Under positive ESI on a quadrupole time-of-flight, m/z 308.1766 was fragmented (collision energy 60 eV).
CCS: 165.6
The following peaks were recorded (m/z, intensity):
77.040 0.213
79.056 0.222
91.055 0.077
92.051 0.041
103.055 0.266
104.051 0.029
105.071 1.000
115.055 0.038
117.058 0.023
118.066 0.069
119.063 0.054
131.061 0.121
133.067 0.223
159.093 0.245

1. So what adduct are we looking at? [M+H]+
2. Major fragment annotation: 159.093 C10H11N2+, 105.071 C8H9+, 103.055 C8H7+
3. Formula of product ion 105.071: C8H9+
4. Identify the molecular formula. C19H21N3O
5. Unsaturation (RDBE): 11
6. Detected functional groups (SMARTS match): secondary amine; benzene ring; imidazole
7. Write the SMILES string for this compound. CCn1c(CNC2CCOc3ccccc32)nc2ccccc21
